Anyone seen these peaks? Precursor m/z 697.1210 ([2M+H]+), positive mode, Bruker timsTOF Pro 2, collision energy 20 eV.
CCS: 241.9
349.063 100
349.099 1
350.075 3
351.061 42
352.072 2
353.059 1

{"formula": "C14H13ClN6OS", "fragments": "349.063 C14H14ClN6OS+"}
